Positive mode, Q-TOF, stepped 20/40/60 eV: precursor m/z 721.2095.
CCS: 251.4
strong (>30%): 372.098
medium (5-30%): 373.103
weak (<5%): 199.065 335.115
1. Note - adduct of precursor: [2M+Na]+
2. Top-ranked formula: C16H19N3O4S
3. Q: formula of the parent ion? C32H38N6NaO8S2+
4. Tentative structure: CC(C)n1cnc(S(=O)(=O)N2CCCc3cc(C(=O)O)ccc32)c1
5. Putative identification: 1-{[1-(propan-2-yl)-1H-imidazol-4-yl]sulfonyl}-1,2,3,4-tetrahydroquinoline-6-carboxylic acid
